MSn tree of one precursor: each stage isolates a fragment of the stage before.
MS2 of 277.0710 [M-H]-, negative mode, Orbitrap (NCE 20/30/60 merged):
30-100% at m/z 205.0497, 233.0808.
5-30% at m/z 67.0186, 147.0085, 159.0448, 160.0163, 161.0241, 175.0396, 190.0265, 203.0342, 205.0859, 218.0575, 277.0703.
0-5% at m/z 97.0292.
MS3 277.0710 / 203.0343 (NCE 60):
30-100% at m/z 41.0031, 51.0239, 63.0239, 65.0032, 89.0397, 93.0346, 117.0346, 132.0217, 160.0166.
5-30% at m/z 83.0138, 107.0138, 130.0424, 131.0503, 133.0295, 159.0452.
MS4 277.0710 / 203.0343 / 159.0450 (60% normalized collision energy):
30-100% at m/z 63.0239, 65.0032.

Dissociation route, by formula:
C14H13O6-, minus C3H6O2 gives C11H7O4-, minus CO2 gives C10H7O2-
FORMULA	C14H14O6
CLASS	Benzopyrans / 1-benzopyrans
SMILES	COc1cc(OC)c2c(=O)cc(CCC(=O)O)oc2c1
NAME	3-(5,7-dimethoxy-4-oxochromen-2-yl)propanoic acid
